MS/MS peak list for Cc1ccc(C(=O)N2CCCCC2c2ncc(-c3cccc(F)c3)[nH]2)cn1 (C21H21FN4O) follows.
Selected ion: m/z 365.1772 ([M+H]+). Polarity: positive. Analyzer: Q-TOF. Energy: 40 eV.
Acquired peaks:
92.0497 26 C6H6N+
120.0449 100 C7H6NO+
163.0669 5 C9H8FN2+
201.0821 6 C12H10FN2+
229.1140 31 C14H14FN2+
365.1773 4 C21H22FN4O+
CCS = 193.2
